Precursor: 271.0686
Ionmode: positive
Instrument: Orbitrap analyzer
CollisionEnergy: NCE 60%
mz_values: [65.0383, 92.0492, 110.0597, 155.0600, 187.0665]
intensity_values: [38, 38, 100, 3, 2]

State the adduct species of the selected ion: [M+H]+. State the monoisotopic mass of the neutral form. 270.0616. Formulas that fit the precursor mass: C10H6N8O2 (-0.2 ppm), C11H20Cl2OS (+0.5 ppm), C12H9F3N2O2 (-1.1 ppm), C8H16FN2O3PS (+3.7 ppm), C8H19N2O2PS2 (-4.6 ppm); 17 CHNOPSFCl formulas within 5 ppm. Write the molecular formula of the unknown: C12H9F3N2O2. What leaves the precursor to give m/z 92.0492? C6H4F3NO2. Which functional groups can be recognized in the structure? carboxylic acid; pyridine; trifluoromethyl. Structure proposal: O=C(O)c1cn(Cc2ccccn2)cc1C(F)(F)F.
